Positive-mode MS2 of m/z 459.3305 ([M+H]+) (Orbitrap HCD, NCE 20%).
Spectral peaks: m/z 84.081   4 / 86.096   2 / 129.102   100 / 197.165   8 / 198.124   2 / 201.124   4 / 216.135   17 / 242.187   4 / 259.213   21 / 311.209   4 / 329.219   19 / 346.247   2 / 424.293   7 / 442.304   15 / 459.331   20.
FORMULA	C21H42N6O5
SMILES	CC(C)CC(N)C(=O)NC(CO)C(=O)NC(CCCCN)C(=O)NC(CC(C)C)C(N)=O
